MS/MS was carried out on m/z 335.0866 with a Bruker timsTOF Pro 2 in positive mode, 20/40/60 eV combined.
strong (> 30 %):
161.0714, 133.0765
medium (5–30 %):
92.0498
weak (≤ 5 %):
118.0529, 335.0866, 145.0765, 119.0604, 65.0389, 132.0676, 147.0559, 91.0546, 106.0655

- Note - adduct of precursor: [M+H]+
- Formula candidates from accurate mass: C10H21Cl2FN4OS (-1.2 ppm), C10H23ClN2O4S2 (+1.6 ppm), C16H15FN2O3S (+1.7 ppm), C11H19ClF3N2O2P (-9.4 ppm); 99 CHNOPSFCl formulas within 10 ppm
- Which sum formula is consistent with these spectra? C16H15FN2O3S
- Which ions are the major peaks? 161.0714 C9H9N2O+; 133.0765 C8H9N2+; 118.0529 C7H6N2+; 92.0498 C6H6N+
- Predicted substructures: lactam; aniline nitrogen; sulfonamide; benzene ring; aryl fluoride
- Any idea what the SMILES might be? Cc1cc(S(=O)(=O)N2CC(=O)N(C)c3ccccc32)ccc1F
